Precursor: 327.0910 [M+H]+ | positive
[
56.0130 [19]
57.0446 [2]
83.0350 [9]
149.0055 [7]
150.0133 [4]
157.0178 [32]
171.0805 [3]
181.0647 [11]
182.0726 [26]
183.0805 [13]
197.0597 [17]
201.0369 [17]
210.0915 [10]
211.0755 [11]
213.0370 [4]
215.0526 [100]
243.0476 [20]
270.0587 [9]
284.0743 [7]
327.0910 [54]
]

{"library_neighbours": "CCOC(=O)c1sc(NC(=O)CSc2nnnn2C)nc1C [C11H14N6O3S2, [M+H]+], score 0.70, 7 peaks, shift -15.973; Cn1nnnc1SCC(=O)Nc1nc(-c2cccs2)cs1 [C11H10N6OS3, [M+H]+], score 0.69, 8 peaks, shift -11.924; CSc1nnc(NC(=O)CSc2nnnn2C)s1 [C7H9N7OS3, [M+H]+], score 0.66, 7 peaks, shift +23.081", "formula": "C16H14N4O2S", "precursor_ion": "C16H15N4O2S+", "fragments": "243.0476 C14H11O2S+, 215.0526 C13H11OS+, 197.0597 C13H9O2+, 182.0726 C13H10O+, 157.0178 C4H5N4OS+", "rdbe": "12", "smiles": "Cn1nnnc1SCC(=O)c1ccc(Oc2ccccc2)cc1", "instrument": "Orbitrap ID-X", "collision_energy": "NCE 20"}
